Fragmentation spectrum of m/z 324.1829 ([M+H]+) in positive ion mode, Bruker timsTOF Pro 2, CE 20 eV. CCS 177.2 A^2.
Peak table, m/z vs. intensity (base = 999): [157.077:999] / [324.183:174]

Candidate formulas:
C18H21N5O (+3.1 ppm), C10H22F5N5O (+3.6 ppm), C12H26ClN5O3 (+9.9 ppm); 21 CHNOPSFCl formulas within 10 ppm
Anyone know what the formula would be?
C18H21N5O
What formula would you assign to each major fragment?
157.077 C10H9N2+
Annotation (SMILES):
c1cnn(CC2CN(Cc3ccc(-n4cccn4)cc3)CCO2)c1
